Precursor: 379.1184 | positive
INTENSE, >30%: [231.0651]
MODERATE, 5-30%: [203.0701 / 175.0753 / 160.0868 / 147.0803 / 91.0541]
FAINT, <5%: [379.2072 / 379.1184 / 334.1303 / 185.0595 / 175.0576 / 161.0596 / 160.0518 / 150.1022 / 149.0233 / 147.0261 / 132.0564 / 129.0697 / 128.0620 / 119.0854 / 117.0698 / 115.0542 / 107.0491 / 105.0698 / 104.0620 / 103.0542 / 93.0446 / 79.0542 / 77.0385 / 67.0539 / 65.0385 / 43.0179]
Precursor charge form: [M+H]+. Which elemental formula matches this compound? C22H18O6. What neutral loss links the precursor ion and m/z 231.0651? C9H8O2. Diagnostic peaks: 91.0541 = benzyl/tropylium. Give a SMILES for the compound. C1(=O)CC(c2ccc3c(c2)OCO3)Oc2c1c(C)cc1oc(=O)c(C)c(C)c21. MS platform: Orbitrap ID-X, MSn scans merged into one pseudo-MS2. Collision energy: stepped or merged NCE 20/30/40/60.
